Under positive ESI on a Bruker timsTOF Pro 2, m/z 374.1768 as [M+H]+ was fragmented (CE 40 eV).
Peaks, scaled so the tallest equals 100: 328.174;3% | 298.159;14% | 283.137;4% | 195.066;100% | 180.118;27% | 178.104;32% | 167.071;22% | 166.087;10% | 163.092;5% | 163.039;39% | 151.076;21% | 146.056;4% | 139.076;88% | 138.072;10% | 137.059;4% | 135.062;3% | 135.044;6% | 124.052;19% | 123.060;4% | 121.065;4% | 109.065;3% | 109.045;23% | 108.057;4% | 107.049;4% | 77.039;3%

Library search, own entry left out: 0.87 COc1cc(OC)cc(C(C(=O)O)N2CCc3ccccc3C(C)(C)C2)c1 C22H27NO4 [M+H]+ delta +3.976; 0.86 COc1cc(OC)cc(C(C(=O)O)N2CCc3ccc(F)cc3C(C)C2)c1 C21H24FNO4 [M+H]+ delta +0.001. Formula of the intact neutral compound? C21H24FNO4. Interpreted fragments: 195.066 C10H11O4+; 163.039 C9H7O3+; 139.076 C8H11O2+. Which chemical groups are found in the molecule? carboxylic acid; methoxy; tertiary amine; benzene ring; pyrrolidine; aryl fluoride. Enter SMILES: COc1cc(OC)cc(C(C(=O)O)N2CC(c3ccc(F)cc3)CC2C)c1.
